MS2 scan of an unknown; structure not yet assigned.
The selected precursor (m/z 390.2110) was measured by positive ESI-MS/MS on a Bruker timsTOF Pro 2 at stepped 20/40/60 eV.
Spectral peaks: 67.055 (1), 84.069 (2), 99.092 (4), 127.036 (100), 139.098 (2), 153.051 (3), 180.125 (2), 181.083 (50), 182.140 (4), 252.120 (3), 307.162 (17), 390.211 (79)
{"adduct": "[M+H]+", "neutral_mass": "389.2027", "precursor_ion": "C20H26F2N5O+", "formula": "C20H25F2N5O", "groups": "amide, tertiary amine, benzene ring, piperazine, aryl fluoride", "smiles": "Cc1nc(CN2CCN(C(=O)C3(c4cc(F)cc(F)c4)CCCC3)CC2)n[nH]1"}
